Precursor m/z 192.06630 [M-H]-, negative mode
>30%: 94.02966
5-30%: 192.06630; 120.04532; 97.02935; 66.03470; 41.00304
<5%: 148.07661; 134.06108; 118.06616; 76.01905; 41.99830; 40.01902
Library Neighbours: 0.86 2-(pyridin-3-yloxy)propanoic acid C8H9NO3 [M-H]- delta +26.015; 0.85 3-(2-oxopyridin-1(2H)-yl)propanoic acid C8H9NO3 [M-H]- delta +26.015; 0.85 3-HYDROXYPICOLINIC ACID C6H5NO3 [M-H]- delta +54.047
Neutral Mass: 193.0739
Formula: C10H11NO3
Precursor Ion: C10H10NO3-
Fragments: 148.07661 C9H10NO-; 134.06108 C8H8NO-; 120.04532 C7H6NO-; 94.02966 C5H4NO-; 76.01905 C5H2N-; 41.00304 C2HO-
Smiles: O=C(O)c1ccnc(C2CCCO2)c1
Instrument: Orbitrap ID-X, MSn scans merged into one pseudo-MS2
Collision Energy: merged NCE 20/30/40/60
